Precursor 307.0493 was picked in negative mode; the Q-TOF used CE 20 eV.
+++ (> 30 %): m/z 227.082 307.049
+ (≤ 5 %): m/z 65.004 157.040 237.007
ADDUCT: [M-H]-
FORMULA: C14H13ClN2O4
PRECURSOR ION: C14H12ClN2O4-
FRAGMENTS: 237.007 C10H6ClN2O3-, 227.082 C13H11N2O2-, 65.004 C4HO-
SMILES: O=C(Nc1ccnc(OC2CCOC2)c1)c1ccoc1Cl
